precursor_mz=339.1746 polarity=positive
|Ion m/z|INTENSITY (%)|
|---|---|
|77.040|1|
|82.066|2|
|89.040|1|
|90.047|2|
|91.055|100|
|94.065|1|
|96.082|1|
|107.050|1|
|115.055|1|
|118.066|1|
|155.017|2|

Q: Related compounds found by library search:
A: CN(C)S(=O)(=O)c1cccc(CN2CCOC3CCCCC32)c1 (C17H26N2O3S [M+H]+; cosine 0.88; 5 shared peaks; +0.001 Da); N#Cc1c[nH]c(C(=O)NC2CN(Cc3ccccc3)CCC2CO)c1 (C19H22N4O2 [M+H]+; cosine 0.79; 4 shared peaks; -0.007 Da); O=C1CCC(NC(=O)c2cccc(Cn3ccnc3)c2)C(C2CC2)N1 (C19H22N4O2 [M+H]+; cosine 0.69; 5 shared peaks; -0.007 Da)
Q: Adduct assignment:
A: [M+H]+
Q: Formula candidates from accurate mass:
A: C7H22ClF3N10 (+1.1 ppm), C22H23FO2 (-2.6 ppm), C17H26N2O3S (+2.7 ppm), C18H27O4P (+7.8 ppm); 43 CHNOPSFCl formulas within 10 ppm
Q: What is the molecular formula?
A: C17H26N2O3S
Q: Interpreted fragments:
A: 91.055 C7H7+
Q: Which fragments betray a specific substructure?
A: 91.055 = benzyl/tropylium
Q: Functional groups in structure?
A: tertiary amine, sulfonamide, benzene ring, morpholine
Q: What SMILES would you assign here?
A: CC1CN(Cc2cccc(S(=O)(=O)N(C)C)c2)CC2(CCC2)O1
Q: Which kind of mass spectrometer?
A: Bruker timsTOF Pro 2
Q: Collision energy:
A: 60 eV
Q: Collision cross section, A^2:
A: 184.2
